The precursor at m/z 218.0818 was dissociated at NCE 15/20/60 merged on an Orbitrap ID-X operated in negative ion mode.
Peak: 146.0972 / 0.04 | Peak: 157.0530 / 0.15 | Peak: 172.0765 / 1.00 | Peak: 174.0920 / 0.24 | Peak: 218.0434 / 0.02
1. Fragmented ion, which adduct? [M-H]-
2. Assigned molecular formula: C12H13NO3
3. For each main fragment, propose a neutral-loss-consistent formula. 174.0920 C11H12NO-; 172.0765 C11H10NO-; 157.0530 C10H7NO-; 146.0972 C10H12N-
4. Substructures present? carboxylic acid, lactam, benzene ring
5. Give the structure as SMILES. CN1C(=O)CC(C)(C(=O)O)c2ccccc21
6. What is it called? 1,4-dimethyl-2-oxo-1,2,3,4-tetrahydroquinoline-4-carboxylic acid
